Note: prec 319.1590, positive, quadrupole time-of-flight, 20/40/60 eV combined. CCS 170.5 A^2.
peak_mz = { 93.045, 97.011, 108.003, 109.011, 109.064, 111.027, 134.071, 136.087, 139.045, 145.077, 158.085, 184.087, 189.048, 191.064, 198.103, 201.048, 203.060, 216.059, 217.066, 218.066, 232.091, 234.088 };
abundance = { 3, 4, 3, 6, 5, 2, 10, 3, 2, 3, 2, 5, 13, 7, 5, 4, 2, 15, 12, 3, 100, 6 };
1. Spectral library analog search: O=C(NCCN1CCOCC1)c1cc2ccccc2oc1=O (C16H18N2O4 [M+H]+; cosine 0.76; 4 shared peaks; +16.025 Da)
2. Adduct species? [M+H]+
3. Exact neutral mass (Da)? 318.1514
4. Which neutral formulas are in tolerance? C16H22N4OS (+0.9 ppm), C15H24ClFN2O2 (+2.2 ppm), C8H18F4N8O (-7.1 ppm), C10H22ClF3N6 (-9.2 ppm); 34 CHNOPSFCl formulas within 10 ppm
5. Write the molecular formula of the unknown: C16H22N4OS
6. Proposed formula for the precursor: C16H23N4OS+
7. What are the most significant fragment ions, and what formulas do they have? 232.091 C12H14N3S+; 216.059 C11H10N3S+; 191.064 C10H11N2S+; 189.048 C10H9N2S+; 134.071 C7H8N3+
8. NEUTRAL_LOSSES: C4H9NO (morpholine) to 232.091
9. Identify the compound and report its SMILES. Cc1ccnc(N(C)CC(c2cccs2)N2CCOCC2)n1
10. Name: N,4-dimethyl-N-[2-(morpholin-4-yl)-2-(thiophen-2-yl)ethyl]pyrimidin-2-amine
